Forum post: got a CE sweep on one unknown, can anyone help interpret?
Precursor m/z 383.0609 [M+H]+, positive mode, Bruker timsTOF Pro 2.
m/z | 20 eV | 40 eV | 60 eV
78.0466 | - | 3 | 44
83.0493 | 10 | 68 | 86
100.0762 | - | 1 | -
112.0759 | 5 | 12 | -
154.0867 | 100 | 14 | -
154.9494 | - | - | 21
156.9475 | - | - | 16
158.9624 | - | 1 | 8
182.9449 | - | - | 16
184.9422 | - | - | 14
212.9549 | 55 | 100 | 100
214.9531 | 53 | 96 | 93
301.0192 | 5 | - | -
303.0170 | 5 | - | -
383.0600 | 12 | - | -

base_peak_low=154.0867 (C8H12NO2+); base_peak_high=212.9549 (C8H6BrO2+)
1. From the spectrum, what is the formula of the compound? C16H19BrN2O4
2. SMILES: c1(Br)cc(CNC(=O)CCNC(=O)C2CC2C)cc2c1OCO2
